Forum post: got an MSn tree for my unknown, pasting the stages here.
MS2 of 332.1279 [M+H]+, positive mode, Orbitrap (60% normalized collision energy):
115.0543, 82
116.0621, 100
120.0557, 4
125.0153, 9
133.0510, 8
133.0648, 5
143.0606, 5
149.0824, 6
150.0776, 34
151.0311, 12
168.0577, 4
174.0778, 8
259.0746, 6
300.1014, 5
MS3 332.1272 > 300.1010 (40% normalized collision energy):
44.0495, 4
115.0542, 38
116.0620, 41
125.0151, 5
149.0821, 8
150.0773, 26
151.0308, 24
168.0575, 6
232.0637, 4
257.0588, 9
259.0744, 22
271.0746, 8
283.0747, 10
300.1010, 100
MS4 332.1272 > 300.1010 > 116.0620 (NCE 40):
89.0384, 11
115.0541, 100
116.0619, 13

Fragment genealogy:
C16H19ClN5O+ -(CH4O)-> C15H15ClN5+ -(C6H7ClN5)-> C9H8+
Question: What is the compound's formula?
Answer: C16H18ClN5O
Question: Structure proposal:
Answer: COC(C)(CNc1ncnc2c1cnn2C)c1cccc(Cl)c1
